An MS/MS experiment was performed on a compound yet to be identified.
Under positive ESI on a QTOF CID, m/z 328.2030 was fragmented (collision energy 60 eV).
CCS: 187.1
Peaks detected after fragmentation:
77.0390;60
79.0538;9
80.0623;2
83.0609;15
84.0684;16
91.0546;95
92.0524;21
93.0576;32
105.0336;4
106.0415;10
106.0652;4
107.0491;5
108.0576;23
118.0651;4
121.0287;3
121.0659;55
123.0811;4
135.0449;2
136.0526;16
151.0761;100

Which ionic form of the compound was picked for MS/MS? [M+H]+
Identify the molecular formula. C19H25N3O2
SMILES: c1ccc(CN2CCN(Cc3cc(OC)cc(OC)c3)CC2)nc1
